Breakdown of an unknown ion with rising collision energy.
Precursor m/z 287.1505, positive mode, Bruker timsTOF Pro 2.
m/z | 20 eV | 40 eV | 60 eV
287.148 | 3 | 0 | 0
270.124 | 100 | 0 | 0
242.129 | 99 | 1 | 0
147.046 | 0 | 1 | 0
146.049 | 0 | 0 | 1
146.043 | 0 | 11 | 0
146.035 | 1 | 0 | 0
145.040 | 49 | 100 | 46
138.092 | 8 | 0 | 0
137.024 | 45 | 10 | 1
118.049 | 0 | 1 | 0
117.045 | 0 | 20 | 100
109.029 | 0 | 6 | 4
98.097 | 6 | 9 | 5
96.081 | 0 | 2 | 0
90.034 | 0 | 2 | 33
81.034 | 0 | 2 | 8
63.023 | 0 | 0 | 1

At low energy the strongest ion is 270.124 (C15H16N3O2+), but at high energy 117.045 (C7H5N2+) outgrows it.
Question: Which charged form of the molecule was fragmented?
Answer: [M+H]+
Question: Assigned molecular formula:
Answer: C15H18N4O2
Question: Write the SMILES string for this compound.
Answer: CC1CCN(C(=O)c2cc3cccnc3[nH]2)C(C(N)=O)C1
